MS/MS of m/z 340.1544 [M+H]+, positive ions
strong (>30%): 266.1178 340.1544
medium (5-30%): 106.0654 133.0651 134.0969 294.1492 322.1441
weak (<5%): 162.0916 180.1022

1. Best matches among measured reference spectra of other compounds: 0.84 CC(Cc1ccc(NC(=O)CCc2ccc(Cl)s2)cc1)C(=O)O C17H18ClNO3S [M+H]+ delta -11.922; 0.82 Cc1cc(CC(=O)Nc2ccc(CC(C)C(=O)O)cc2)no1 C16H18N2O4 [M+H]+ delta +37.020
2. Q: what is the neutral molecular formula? C20H21NO4
3. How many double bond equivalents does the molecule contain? 11
4. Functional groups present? carboxylic acid, amide, benzene ring
5. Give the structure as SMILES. CC(Cc1ccc(NC(=O)Cc2ccc3c(c2)CCO3)cc1)C(=O)O
6. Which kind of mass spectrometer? Bruker timsTOF Pro 2
7. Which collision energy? 20 eV
8. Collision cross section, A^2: 190.2
